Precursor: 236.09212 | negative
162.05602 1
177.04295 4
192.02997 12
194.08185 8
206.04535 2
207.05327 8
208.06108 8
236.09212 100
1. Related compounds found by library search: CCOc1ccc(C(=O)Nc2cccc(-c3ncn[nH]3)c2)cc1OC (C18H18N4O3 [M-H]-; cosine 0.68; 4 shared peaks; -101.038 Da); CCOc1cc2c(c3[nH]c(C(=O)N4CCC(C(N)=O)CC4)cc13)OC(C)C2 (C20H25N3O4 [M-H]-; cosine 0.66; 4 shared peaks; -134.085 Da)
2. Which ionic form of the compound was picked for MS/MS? [M-H]-
3. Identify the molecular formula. C12H15NO4
4. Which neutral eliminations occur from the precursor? C2H4 (ethylene) to 208.06108, C2H2O (ketene) to 194.08185
5. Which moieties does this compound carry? ester; amide; methoxy; benzene ring
6. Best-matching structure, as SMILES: CCOc1cc(NC(C)=O)ccc1C(=O)OC
7. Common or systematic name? Ethopabate
8. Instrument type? Orbitrap ID-X
9. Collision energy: 20% (normalized)
